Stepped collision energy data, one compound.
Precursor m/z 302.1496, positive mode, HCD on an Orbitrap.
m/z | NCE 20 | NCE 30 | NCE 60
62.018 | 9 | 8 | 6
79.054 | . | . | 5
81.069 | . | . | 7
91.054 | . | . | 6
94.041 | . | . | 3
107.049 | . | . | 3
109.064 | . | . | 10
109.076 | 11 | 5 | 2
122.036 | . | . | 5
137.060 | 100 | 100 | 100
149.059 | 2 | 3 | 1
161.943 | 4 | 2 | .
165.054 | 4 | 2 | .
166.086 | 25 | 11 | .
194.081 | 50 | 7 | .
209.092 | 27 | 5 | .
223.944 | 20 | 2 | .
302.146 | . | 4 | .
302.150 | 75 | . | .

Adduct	[M+H]+
Formula	C16H19N3O3
Smiles	c1ccncc1CNCc1cccc(OC)c1OCC(N)=O
